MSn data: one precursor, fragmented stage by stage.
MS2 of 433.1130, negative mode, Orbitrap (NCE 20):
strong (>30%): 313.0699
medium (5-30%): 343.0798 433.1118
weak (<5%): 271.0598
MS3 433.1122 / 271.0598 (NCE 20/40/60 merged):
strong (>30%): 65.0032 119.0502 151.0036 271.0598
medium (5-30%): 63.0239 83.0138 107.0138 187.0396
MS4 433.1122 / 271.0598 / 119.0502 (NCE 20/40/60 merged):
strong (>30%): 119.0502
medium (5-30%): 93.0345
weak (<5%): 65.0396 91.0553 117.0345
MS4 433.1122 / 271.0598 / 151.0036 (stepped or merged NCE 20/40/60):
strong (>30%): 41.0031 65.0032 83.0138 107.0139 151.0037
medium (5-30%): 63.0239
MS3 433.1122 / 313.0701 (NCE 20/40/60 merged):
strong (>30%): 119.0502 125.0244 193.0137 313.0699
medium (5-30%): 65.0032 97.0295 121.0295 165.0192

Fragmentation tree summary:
C21H21O10-, minus C6H10O5 gives C15H11O5-, minus C7H4O4 gives C8H7O-
C21H21O10-, minus C6H10O5 gives C15H11O5-, minus C8H8O gives C7H3O4-
C21H21O10-, minus C4H8O4 gives C17H13O6-
Question: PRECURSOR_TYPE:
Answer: [M-H]-
Question: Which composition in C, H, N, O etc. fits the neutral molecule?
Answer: C21H22O10
Question: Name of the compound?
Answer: Naringenin-6-C-glucoside
Question: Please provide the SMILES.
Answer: O=C1CC(c2ccc(O)cc2)Oc2cc(O)c(C3OC(CO)C(O)C(O)C3O)c(O)c21
